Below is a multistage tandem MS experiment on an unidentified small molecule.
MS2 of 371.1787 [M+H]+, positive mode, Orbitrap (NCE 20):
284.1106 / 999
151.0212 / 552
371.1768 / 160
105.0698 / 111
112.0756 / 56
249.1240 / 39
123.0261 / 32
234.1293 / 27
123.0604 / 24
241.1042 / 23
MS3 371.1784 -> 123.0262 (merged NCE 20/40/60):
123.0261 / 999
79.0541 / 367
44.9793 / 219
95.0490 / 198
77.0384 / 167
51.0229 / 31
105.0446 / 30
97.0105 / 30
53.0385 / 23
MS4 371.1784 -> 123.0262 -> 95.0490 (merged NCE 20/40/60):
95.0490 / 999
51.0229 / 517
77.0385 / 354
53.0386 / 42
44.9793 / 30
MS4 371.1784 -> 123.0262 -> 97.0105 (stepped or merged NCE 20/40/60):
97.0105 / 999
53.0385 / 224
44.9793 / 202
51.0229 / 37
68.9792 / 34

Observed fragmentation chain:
C21H27N2O2S+ -(C14H20N2O2)-> C7H7S+ -(C2H2)-> C5H5S+
FORMULA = C21H26N2O2S
SMILES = Cc1cccc(C(CNC(=O)c2sccc2C2CC2)N2CCOCC2)c1
